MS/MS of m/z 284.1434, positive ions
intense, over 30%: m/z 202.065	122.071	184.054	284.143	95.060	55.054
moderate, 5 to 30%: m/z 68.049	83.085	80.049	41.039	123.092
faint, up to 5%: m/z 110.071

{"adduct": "[M+H]+", "candidate_formulas": "C13H21N3O2S (+2.4 ppm), C12H23ClFNO3 (+3.8 ppm), C12H26ClNO2S (-4.1 ppm); 12 CHNOPSFCl formulas within 5 ppm", "formula": "C13H21N3O2S", "rdbe": "5", "smiles": "O=S(=O)(CCn1cc(C2CC2)nn1)C1CCCCC1", "instrument": "Orbitrap ID-X, MSn scans merged into one pseudo-MS2", "collision_energy": "NCE 20/30/40/60 merged"}
